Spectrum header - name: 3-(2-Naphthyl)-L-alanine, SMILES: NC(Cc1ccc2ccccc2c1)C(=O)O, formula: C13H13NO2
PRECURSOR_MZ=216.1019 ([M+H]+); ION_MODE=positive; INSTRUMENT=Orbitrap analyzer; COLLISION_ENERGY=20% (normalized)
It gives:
big peaks: 170.0965 [C12H12N+]
mid-size peaks: 153.0699 [C12H9+] 157.0647 181.0648 [C13H9O+] 199.0753 [C13H11O2+]
small peaks: 216.1019 [C13H14NO2+]
